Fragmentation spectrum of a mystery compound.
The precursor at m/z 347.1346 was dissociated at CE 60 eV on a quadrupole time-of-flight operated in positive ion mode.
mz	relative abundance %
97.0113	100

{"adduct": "[M+H]+", "neutral_mass": "346.1264", "precursor_ion": "C17H20FN4OS+", "formula": "C17H19FN4OS", "rdbe": "10", "groups": "amide; tertiary amine; nitrile; pyrrolidine; thiophene", "smiles": "Cn1cc(C#N)cc1C(=O)NCC1CC(F)CN1Cc1cccs1"}
